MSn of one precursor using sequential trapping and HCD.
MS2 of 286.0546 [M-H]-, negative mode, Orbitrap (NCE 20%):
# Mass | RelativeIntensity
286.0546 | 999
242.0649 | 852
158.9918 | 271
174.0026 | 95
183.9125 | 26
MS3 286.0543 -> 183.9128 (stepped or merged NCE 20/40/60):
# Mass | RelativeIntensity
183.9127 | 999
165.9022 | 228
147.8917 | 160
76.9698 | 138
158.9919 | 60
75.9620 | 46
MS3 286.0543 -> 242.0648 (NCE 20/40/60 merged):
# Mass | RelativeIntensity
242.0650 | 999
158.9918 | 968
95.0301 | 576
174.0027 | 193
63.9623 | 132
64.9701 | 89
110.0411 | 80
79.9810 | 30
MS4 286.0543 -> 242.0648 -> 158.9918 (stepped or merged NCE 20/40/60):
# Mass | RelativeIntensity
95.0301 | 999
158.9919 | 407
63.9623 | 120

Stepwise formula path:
C12H13FNO4S- -(CO2)-> C11H13FNO2S- -(C5H9N)-> C6H4FO2S-
Candidate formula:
C12H14FNO4S
Structure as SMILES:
O=C(O)C1CCN(S(=O)(=O)c2ccc(F)cc2)CC1
Compound:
1-[(4-fluorophenyl)sulfonyl]-4-piperidinecarboxylic acid
